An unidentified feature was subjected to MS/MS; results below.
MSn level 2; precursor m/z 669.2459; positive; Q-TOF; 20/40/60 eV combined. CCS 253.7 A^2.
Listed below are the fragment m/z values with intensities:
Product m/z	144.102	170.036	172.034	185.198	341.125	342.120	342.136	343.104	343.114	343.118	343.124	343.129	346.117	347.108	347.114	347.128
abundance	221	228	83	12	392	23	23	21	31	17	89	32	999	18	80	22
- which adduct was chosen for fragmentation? [2M+Na]+
- Formula: C18H17N3O3
- Report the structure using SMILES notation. COc1cccc(C(=O)NCCc2coc(-c3ccccc3)n2)n1
